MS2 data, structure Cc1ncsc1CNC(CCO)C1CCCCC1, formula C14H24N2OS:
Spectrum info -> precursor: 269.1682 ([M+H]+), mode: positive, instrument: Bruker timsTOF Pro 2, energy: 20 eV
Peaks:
mz;rel. int.;annotation
112.0219;100;C5H6NS+
269.1685;26;C14H25N2OS+
158.1544;7;C9H20NO+
168.1388;6;C10H18NO+
129.0484;4;C5H9N2S+
252.1428;3;C14H22NOS+
156.1392;3;C9H18NO+
Ion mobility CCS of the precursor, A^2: 164.8
